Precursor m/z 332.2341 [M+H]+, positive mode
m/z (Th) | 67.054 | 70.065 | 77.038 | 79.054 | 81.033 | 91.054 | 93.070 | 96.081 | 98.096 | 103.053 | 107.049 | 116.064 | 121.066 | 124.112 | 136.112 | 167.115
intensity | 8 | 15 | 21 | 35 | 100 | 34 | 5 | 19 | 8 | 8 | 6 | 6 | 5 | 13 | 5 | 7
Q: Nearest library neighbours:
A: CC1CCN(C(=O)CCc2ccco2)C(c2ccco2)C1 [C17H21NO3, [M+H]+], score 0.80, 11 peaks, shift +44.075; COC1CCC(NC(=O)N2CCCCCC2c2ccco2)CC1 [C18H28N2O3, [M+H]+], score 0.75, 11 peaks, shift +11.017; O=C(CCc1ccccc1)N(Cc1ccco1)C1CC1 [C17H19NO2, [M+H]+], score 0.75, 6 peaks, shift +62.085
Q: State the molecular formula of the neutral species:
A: C19H29N3O2
Q: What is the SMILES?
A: O=C(NC1CCN(C2CC2)CC1)N1CCCCCC1c1ccco1
Q: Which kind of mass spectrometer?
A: Bruker timsTOF Pro 2
Q: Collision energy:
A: 60 eV
Q: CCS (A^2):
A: 179.7
